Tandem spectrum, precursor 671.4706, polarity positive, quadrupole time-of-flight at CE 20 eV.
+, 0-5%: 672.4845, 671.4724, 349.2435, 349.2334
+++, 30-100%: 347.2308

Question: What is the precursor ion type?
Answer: [2M+Na]+
Question: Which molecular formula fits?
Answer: C18H32N2O3
Question: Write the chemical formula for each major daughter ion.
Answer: 347.2308 C18H32N2NaO3+
